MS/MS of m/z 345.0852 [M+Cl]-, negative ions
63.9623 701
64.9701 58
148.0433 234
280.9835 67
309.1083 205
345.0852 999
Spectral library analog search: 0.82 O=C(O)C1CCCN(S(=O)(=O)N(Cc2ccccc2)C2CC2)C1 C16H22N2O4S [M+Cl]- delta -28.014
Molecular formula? C12H20F2N2O3S
Which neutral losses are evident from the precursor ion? ClH (hydrogen chloride) to 309.1083
Structure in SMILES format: O=C(NC1CCC(F)(F)CC1)N1CCCS(=O)(=O)CC1
Which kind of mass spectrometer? Orbitrap ID-X, MSn scans merged into one pseudo-MS2
Energy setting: NCE 20/30/40/60 merged
